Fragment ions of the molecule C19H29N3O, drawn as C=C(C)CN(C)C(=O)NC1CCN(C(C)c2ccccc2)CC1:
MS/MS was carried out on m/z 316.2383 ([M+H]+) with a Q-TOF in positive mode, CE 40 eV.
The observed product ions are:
77.0392:6 79.0548:6 84.0813:14 86.0970:12 103.0546:5 105.0703:100 112.0762:4 127.0870:28
CCS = 178.4
